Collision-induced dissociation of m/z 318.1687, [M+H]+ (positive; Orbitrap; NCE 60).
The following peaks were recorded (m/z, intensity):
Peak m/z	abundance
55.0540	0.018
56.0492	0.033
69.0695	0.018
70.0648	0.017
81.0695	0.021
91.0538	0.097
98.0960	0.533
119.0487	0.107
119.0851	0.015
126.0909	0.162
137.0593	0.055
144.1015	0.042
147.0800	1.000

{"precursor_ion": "C18H24NO4+", "diagnostic_ions": "91.0538 = benzyl/tropylium", "formula": "C18H23NO4", "groups": "carboxylic acid; amide; benzene ring; piperidine", "smiles": "CC1CC(C(=O)O)CN(C(=O)Cc2ccc3c(c2)CCCO3)C1"}
